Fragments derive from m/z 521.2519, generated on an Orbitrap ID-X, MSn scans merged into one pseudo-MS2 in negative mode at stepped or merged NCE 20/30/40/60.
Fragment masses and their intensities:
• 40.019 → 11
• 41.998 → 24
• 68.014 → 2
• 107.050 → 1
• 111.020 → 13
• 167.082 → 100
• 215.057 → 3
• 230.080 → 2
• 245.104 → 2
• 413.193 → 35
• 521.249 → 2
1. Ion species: [M-H]-
2. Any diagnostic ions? 41.998 = cyanate
3. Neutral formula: C27H34N6O5
4. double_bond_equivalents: 14
5. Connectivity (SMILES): COc1cc2nc(N3CCN(C(=O)OCc4ccccc4)C(C(=O)NC(C)(C)C)C3)nc(N)c2cc1OC
